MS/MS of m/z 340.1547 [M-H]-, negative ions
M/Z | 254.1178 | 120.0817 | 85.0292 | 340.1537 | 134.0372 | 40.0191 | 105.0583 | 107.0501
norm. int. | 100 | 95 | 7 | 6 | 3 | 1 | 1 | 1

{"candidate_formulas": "C15H24ClN5O2 (+0.4 ppm), C14H24N5O3P (+0.9 ppm), C21H24FNS (+1.8 ppm), C20H23NO4 (-2.1 ppm); 21 CHNOPSFCl formulas within 5 ppm", "formula": "C20H23NO4", "precursor_ion": "C20H22NO4-", "fragments": "254.1178 C16H16NO2-; 120.0817 C8H10N-; 85.0292 C4H5O2-", "class": "Benzenoids > Benzene and substituted derivatives > Phenoxyacetic acid derivatives", "name": "Efaproxiral", "smiles": "Cc1cc(C)cc(NC(=O)Cc2ccc(OC(C)(C)C(=O)O)cc2)c1", "instrument": "Orbitrap ID-X, MSn scans merged into one pseudo-MS2", "collision_energy": "stepped or merged NCE 15/20/40/60"}
